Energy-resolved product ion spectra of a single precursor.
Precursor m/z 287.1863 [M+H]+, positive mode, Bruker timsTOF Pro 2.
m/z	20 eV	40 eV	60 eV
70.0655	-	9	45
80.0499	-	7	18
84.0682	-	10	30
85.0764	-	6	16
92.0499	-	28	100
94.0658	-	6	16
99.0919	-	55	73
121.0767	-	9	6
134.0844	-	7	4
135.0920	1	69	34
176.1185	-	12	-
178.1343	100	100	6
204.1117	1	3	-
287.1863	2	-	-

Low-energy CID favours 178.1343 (C10H16N3+), whereas high-energy CID favours 92.0499 (C6H6N+).
Formula	C16H22N4O
Smiles	O=C(NC1CC=CC1)N1CCN(Cc2ccccn2)CC1
